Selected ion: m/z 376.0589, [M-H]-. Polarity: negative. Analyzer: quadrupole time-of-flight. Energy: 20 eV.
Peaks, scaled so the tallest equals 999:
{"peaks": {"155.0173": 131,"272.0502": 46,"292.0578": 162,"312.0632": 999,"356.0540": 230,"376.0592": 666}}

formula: C14H14F3N3O4S
smiles: Cc1cc(S(=O)(=O)Nc2cc(C)n(CC(F)(F)F)n2)ccc1C(=O)O
